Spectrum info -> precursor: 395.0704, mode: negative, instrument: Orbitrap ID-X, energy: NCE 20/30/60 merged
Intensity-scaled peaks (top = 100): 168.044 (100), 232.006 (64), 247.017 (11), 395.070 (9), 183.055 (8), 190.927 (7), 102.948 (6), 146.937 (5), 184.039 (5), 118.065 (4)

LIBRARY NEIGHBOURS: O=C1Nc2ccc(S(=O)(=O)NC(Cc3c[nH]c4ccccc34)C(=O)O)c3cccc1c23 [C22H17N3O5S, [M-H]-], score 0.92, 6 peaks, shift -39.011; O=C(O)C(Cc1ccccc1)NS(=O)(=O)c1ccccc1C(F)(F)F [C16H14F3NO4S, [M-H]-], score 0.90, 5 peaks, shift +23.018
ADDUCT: [M-H]-
FORMULA: C20H16N2O5S
SMILES: O=C1Nc2ccc(S(=O)(=O)NC(Cc3ccccc3)C(=O)O)c3cccc1c23
